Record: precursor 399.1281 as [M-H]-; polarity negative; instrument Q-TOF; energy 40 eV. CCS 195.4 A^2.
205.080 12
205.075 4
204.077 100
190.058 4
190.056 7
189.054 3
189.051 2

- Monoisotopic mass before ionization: 400.1347
- Predicted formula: C20H18F2N4O3
- Identify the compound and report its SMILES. c1(F)cc2c(cc1F)CCN(C(=O)c1cnc3c(c1C)c(=O)n(C)c(=O)n3C)C2
